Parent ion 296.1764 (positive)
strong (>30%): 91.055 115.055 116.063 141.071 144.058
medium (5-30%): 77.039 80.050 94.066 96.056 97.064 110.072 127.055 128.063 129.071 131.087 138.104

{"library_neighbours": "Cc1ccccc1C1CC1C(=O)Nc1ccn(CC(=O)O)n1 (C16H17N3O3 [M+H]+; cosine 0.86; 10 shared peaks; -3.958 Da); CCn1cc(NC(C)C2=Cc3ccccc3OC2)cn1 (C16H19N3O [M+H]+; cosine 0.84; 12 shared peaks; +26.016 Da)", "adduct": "[M+H]+", "candidate_formulas": "C18H21N3O (+2.2 ppm), C17H26ClNO (-4.0 ppm), C13H27FNO3P (-7.2 ppm), C14H27ClFNO2 (-7.8 ppm); 15 CHNOPSFCl formulas within 10 ppm", "formula": "C18H21N3O", "fragments": "144.058 C8H6N3+, 115.055 C9H7+, 91.055 C7H7+", "groups": "amide, benzene ring, pyrazole", "smiles": "Cc1ccccc1C1CC1C(=O)Nc1[nH]nc(C2CC2)c1C", "name": "N-(3-cyclopropyl-4-methyl-1H-pyrazol-5-yl)-2-(2-methylphenyl)cyclopropane-1-carboxamide", "instrument": "Bruker timsTOF Pro 2", "collision_energy": "60 eV", "ccs": "181.0"}
